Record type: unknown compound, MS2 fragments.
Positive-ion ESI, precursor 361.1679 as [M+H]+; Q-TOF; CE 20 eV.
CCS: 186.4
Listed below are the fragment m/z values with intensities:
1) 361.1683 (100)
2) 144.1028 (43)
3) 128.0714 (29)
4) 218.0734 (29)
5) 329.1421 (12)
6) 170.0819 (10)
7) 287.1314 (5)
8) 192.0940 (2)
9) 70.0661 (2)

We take [M+H]+, so the intact neutral weighs 361.1679 - 1.0073 = 360.1606 Da.
Accurate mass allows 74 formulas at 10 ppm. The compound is C18H21FN4O3 (+2.4 ppm, 10 rings plus double bonds).
Fragment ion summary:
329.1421 C17H18FN4O2+, loss of methanol (CH4O)
287.1314 C15H16FN4O+, loss of C3H6O2
218.0734 C11H9FN3O+, loss of C7H13NO2
170.0819 C8H12NO3+, loss of C10H10FN3
144.1028 C7H14NO2+, loss of C11H8FN3O
128.0714 C6H10NO2+, loss of C12H12FN3O
ID: COC(=O)CC1CCCN1C(=O)Nc1cc(-c2ccc(F)cc2)n(C)n1  FORMULA: C18H21FN4O3
